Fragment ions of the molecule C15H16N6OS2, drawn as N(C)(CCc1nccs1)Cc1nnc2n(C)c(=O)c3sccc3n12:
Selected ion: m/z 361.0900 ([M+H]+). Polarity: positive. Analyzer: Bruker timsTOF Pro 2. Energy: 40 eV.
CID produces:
high, > 30 % | 155.0642
mid, 5–30 % | 98.0068 112.0222 219.0337
low, ≤ 5 % | 140.0405 207.0342
